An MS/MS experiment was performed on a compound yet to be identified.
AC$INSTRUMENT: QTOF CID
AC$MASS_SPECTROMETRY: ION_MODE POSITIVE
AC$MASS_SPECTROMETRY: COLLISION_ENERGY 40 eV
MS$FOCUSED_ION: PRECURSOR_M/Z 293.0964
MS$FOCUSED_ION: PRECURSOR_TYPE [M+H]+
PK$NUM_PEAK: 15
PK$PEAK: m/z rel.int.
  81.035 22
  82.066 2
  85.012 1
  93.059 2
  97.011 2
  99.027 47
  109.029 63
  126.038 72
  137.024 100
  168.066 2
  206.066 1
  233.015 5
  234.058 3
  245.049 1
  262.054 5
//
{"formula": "C14H16N2O3S", "smiles": "CCc1cnc(CN(C)C(=O)c2cc(O)cc(O)c2)s1"}
